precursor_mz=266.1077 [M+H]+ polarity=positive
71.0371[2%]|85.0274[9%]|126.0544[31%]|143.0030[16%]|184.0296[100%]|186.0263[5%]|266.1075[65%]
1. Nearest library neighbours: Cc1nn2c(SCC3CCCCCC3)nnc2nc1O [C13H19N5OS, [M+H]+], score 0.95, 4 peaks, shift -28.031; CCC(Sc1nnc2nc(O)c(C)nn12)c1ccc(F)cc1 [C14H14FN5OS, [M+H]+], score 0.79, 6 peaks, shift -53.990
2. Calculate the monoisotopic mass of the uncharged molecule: 265.0997
3. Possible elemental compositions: C11H15N5OS (+2.6 ppm), C9H17FN3O3P (+4.8 ppm), C13H13F2N3O (-8.5 ppm), C12H16N3O2P (+9.1 ppm); 17 CHNOPSFCl formulas within 10 ppm
4. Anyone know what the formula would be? C11H15N5OS
5. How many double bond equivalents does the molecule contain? 7
6. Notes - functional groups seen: thioether
7. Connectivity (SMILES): Cc1nn2c(SCC3CCCC3)nnc2nc1O
8. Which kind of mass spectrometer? Bruker timsTOF Pro 2
9. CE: stepped 20/40/60 eV
10. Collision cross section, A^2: 163.4
